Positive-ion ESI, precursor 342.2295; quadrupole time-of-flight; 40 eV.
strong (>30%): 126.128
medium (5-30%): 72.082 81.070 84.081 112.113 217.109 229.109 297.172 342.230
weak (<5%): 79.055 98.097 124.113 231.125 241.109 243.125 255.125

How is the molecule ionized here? [M+H]+. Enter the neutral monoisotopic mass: 341.2216. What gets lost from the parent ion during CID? C2H7N (dimethylamine or ethylamine) to 297.172. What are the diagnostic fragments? 84.081 = tetrahydropyridinium (piperidine type). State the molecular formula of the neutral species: C19H27N5O. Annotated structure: CCc1cc(=O)[nH]c(-c2ccc(NCC3CCCCN3CC)nc2)n1.
